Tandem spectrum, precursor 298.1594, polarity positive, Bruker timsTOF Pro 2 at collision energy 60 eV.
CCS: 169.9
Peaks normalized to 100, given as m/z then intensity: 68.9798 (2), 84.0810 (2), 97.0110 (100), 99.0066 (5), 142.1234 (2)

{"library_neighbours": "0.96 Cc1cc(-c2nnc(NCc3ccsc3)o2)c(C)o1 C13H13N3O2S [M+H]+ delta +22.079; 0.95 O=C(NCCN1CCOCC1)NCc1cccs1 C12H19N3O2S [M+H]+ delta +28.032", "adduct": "[M+H]+", "formula": "C14H23N3O2S", "fragments": "97.0110 C5H5S+", "smiles": "CC1CN(CCNC(=O)NCc2cccs2)CC(C)O1", "name": "1-[2-(2,6-dimethylmorpholin-4-yl)ethyl]-3-[(thiophen-2-yl)methyl]urea"}
